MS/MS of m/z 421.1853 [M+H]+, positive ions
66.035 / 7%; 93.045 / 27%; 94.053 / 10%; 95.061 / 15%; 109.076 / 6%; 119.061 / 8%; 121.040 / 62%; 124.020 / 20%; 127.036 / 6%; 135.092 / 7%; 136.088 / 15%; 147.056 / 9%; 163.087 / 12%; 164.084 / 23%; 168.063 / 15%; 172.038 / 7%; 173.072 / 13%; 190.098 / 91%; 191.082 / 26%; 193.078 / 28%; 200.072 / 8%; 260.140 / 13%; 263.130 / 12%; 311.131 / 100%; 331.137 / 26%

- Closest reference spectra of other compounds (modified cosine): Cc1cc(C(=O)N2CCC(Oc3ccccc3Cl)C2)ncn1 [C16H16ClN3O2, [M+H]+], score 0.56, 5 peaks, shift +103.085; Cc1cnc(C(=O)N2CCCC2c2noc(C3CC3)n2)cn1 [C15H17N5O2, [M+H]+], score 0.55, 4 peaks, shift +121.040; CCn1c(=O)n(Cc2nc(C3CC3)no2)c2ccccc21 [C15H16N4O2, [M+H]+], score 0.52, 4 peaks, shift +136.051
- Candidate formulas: C21H23F3N4O2 (+1.7 ppm), C24H22F2N4O (+4.4 ppm), C13H33N4O7PS (-6.5 ppm); 148 CHNOPSFCl formulas within 10 ppm
- What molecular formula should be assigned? C21H23F3N4O2
- Assign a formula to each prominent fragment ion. 331.137 C17H17F2N4O+, 260.140 C14H18N3O2+, 191.082 C10H11N2O2+, 121.040 C6H5N2O+, 119.061 C7H7N2+, 95.061 C5H7N2+, 94.053 C5H6N2+, 93.045 C5H5N2+
- Structure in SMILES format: C1CN(C(=O)c2ccnc(NC(=O)C(C)C)c2)CCN1c1ccc(C(F)(F)F)cc1
- Instrument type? Bruker timsTOF Pro 2
- Which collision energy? 60 eV
- CCS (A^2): 190.1
